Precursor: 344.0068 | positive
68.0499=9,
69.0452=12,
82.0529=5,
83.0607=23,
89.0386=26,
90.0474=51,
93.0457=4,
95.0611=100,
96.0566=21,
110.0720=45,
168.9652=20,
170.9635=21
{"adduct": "[M+H]+", "formula": "C12H14BrN3O2S", "groups": "sulfonamide, benzene ring, pyrazole, aryl bromide", "smiles": "Cc1ccc(Br)c(S(=O)(=O)NCc2cnn(C)c2)c1", "instrument": "Bruker timsTOF Pro 2", "collision_energy": "60 eV", "ccs": "174.4"}
